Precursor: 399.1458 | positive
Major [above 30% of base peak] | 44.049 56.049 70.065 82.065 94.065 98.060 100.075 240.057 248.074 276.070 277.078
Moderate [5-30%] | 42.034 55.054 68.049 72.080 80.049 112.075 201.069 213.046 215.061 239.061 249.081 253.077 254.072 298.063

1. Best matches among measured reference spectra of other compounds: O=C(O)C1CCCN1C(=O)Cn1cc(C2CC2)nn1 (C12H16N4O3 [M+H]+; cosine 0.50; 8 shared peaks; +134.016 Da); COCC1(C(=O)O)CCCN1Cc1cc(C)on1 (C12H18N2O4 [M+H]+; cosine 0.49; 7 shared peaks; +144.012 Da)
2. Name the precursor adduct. [M+H]+
3. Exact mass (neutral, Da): 398.1390
4. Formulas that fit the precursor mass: C12H23FN6O6S (+0.4 ppm), C18H27ClF3O2P (-1.0 ppm), C20H19FN4O4 (-1.3 ppm), C11H21F2N8O4P (-1.6 ppm), C17H25F3O5S (+2.6 ppm); 76 CHNOPSFCl formulas within 5 ppm
5. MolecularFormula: C20H19FN4O4
6. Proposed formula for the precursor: C20H20FN4O4+
7. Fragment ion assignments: 277.078 C17H10FN2O+, 240.057 C13H7FN3O+, 98.060 C5H8NO+, 82.065 C5H8N+, 56.049 C3H6N+
8. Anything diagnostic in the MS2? 70.065 = pyrrolinium (proline/pyrrolidine immonium)
9. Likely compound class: Quinoline carboxylic acids
10. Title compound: Finafloxacin
11. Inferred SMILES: C1C2NCCOC2CN1c1c(F)cc2c(=O)c(C(=O)O)cn(C3CC3)c2c1C#N
12. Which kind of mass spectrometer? Orbitrap ID-X
13. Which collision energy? 60% (normalized)
